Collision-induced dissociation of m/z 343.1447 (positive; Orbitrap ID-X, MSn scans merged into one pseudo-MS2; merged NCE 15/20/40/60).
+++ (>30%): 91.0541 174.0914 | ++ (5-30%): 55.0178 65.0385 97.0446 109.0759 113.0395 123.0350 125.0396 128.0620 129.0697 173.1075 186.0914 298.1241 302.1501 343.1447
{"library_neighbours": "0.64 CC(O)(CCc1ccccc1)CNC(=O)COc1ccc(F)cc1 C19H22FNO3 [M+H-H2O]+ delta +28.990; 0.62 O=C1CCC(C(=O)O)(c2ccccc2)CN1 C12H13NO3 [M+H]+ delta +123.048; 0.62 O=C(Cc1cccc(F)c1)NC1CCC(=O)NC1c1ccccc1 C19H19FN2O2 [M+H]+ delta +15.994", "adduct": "[M+H]+", "formula": "C19H19FN2O3", "smiles": "O=C(COc1ccc(F)cc1)NC1CCC(=O)NC1c1ccccc1"}
